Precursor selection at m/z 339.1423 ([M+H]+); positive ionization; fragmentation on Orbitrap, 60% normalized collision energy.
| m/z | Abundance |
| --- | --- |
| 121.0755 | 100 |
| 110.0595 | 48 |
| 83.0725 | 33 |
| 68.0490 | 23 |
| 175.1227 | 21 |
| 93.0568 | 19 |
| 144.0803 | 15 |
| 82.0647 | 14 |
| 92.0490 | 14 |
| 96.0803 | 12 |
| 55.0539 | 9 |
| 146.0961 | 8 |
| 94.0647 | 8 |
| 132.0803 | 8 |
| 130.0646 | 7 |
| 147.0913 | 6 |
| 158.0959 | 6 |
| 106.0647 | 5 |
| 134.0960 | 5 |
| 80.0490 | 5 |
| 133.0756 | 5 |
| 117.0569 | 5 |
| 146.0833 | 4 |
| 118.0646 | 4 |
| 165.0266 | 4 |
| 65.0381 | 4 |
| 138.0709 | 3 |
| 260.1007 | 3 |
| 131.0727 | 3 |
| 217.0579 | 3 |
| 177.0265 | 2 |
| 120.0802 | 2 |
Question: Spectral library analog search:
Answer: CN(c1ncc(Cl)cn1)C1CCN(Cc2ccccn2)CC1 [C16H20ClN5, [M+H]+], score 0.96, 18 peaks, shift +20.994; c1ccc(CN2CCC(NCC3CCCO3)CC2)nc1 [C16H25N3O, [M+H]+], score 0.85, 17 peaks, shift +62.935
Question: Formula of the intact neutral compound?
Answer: C16H17F3N4O
Question: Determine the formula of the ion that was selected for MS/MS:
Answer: C16H18F3N4O+
Question: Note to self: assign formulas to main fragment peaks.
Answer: 175.1227 C11H15N2+; 121.0755 C7H9N2+; 110.0595 C6H8NO+; 83.0725 C5H9N+; 68.0490 C4H6N+
Question: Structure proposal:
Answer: FC(F)(F)c1ccnc(OC2CCN(Cc3ccccn3)CC2)n1
